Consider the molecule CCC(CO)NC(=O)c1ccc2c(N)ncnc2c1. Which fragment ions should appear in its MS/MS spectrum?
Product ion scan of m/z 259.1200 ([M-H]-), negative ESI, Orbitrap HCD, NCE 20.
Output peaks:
below 5%: 229.1096 [C12H13N4O-] | 5-30%: 144.0566 [C8H6N3-] | above 30% of base peak: 259.1200 [C13H15N4O2-]
